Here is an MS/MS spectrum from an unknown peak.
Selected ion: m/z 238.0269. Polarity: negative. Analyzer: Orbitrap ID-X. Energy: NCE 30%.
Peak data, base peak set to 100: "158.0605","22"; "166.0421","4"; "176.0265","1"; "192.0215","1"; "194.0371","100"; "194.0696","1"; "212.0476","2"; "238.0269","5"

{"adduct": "[M-H]-", "neutral_mass": "239.0349", "precursor_ion": "C11H9ClNO3-", "fragments": "194.0371 C10H9ClNO-, 166.0421 C9H9ClN-, 158.0605 C10H8NO-", "neutral_losses": "CO2 (carbon dioxide) to 194.0371", "formula": "C11H10ClNO3", "rdbe": "7", "groups": "carboxylic acid, lactam, benzene ring, aryl chloride", "smiles": "C1CC(=O)N(c2cc(C(=O)O)ccc2Cl)C1"}
